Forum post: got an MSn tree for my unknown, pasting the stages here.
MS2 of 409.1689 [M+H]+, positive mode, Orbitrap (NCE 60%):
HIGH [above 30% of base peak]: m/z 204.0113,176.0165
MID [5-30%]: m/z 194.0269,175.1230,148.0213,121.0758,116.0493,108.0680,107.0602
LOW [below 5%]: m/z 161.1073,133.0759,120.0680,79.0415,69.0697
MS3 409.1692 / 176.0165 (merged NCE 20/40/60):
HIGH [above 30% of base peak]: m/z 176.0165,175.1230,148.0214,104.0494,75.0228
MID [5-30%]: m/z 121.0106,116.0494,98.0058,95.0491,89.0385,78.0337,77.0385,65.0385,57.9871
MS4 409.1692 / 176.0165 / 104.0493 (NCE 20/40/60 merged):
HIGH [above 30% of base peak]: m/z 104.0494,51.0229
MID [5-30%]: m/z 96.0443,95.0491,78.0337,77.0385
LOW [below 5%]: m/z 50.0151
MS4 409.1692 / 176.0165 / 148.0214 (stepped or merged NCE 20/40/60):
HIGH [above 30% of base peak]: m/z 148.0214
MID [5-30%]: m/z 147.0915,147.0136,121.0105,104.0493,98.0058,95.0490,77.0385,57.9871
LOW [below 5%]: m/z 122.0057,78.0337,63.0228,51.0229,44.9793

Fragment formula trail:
C22H25N4O2S+, minus C13H19N3O gives C9H6NOS+, minus C2OS gives C7H6N+
C22H25N4O2S+, minus C13H19N3O gives C9H6NOS+, minus CO gives C8H6NS+
1. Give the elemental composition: C22H24N4O2S
2. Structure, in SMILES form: CN(CC1CCN(c2ccncc2)CC1)C(=O)c1cccc(Oc2nccs2)c1
3. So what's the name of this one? N-methyl-N-{[1-(pyridin-4-yl)piperidin-4-yl]methyl}-3-(1,3-thiazol-2-yloxy)benzamide
